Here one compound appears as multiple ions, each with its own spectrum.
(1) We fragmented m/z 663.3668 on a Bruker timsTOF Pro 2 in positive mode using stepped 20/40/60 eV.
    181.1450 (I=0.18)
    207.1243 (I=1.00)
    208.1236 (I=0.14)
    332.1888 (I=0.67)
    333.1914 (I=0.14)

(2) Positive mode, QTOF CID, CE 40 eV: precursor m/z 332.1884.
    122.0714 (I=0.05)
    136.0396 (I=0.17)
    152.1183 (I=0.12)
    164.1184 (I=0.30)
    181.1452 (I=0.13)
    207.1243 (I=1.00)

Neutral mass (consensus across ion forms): 331.1798 from 663.3668 as [2M+H]+, 331.1811 from 332.1884 as [M+H]+
1. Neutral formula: C17H22FN5O
2. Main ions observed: from the [2M+H]+ precursor, 207.1243 C10H15N4O+; 181.1450 C9H17N4+
3. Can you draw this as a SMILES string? O=C(NCCc1nnc2n1CCCCC2)NCc1ccc(F)cc1
